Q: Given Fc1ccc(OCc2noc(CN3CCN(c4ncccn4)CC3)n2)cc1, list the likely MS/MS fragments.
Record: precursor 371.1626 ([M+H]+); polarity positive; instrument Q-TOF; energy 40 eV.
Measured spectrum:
strong (>30%): 122.072 [C6H8N3+] 148.088 177.114
medium (5-30%): 82.065 [C5H8N+] 96.056 [C4H6N3+] 120.056 [C6H6N3+] 146.072 162.091
weak (<5%): 134.072 [C7H8N3+]
CCS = 174.4
